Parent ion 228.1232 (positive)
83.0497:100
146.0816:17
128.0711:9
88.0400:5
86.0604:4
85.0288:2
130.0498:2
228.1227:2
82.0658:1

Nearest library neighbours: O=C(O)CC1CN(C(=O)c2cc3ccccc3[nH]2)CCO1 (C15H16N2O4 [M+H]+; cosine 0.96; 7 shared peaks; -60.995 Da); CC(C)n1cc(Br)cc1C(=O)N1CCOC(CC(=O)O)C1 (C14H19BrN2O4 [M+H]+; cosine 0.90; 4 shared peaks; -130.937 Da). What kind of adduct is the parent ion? [M+H-CH3OH]+. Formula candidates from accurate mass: C12H21NO5 (+0.6 ppm), C13H25NS2 (-2.7 ppm), C13H17N5O (-4.5 ppm), C13H22FNOS (+5.9 ppm); 6 CHNOPSFCl formulas within 10 ppm. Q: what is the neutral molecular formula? C12H21NO5. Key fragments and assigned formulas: 146.0816 C6H12NO3+; 128.0711 C6H10NO2+; 88.0400 C3H6NO2+; 86.0604 C4H8NO+; 83.0497 C5H7O+. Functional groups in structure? carboxylic acid, amide, methoxy, morpholine. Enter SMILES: COC(C)(C)CC(=O)N1CCOC(CC(=O)O)C1. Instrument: Bruker timsTOF Pro 2. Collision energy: 20/40/60 eV combined. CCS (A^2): 148.6.
